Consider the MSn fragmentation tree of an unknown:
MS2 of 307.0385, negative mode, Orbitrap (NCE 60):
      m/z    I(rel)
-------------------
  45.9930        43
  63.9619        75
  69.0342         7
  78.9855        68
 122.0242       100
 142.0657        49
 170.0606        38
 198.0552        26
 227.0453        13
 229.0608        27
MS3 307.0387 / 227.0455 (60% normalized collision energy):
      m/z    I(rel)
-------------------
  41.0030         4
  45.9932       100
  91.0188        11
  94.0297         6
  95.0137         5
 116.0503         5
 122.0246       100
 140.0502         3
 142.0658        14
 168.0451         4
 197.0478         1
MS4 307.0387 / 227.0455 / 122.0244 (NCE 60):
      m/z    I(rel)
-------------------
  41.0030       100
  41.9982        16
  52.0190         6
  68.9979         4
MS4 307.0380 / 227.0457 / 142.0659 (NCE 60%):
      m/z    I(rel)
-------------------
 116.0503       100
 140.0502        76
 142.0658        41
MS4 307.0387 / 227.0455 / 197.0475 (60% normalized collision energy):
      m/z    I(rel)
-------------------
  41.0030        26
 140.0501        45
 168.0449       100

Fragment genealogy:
C13H11N2O5S-, minus CH4O2S gives C12H7N2O3-, minus C6H3NO gives C6H4NO2-
C13H11N2O5S-, minus CH4O2S gives C12H7N2O3-, minus NO gives C12H7NO2-
Fragmented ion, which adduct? [M-H]-. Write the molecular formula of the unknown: C13H12N2O5S. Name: nimesulide. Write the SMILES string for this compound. S(C)(=O)(=O)Nc1ccc([N+](=O)[O-])cc1Oc1ccccc1.
